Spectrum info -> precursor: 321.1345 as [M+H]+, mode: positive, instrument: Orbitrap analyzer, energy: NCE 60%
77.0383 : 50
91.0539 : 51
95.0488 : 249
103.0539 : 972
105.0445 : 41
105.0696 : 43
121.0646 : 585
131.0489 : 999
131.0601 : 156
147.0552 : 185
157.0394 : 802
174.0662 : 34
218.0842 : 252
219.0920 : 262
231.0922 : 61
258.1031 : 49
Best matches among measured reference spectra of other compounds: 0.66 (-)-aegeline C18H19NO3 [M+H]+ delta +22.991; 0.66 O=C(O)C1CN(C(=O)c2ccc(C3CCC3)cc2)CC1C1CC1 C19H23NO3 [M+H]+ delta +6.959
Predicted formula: C18H16N4O2
Diagnostic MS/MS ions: 91.0539 = benzyl/tropylium, 77.0383 = phenyl
Which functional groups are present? amide; benzene ring
Structural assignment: NC(=O)c1cccc(CCNC(=O)c2ccc3nccnc3c2)c1
Identity: N-[2-(3-carbamoylphenyl)ethyl]quinoxaline-6-carboxamide
